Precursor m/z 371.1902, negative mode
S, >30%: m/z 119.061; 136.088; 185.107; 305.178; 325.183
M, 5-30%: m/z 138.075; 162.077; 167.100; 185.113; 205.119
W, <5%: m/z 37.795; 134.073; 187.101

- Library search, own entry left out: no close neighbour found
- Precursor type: [M+HCOO]-
- MONOISOTOPIC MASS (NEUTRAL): 326.1918
- Neutral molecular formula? C16H24F2N4O
- Which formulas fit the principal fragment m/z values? 325.183 C16H23F2N4O-; 305.178 C16H22FN4O-; 136.088 C7H10N3-
- From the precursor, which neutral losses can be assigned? CH2O2 (formic acid from the adduct) to 325.183
- Name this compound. 1-[2-(4,4-difluorocyclohexyl)ethyl]-3-(4,5,6,7-tetrahydro-1H-indazol-5-yl)urea
- SMILES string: O=C(NCCC1CCC(F)(F)CC1)NC1CCc2[nH]ncc2C1
- MS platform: Bruker timsTOF Pro 2
- Which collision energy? 40 eV
- CCS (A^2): 187.7
